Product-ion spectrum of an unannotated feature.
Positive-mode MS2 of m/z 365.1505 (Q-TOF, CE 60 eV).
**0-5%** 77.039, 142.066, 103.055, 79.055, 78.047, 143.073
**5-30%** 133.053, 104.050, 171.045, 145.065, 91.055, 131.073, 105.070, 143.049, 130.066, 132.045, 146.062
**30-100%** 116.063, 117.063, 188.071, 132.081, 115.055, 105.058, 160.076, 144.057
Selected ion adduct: [M+H]+. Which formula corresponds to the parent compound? C21H20N2O4. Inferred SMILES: O=C1CCCc2cc(C(=O)N3CCc4ccccc4C3C(=O)O)ccc2N1. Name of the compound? 2-(2-oxo-2,3,4,5-tetrahydro-1H-1-benzazepine-7-carbonyl)-1,2,3,4-tetrahydroisoquinoline-1-carboxylic acid.
